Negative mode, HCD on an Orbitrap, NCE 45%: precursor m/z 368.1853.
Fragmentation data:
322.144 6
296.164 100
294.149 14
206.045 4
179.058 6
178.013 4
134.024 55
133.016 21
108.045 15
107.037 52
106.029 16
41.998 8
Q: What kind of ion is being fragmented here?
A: [M-H]-
Q: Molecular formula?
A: C22H27NO4
Q: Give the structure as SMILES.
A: CCOC(=O)c1cc(NC(=O)C(C)c2ccc(CC(C)C)cc2)ccc1O
Q: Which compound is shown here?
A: ethyl 2-hydroxy-5-{[2-(4-isobutylphenyl)propanoyl]amino}benzoate
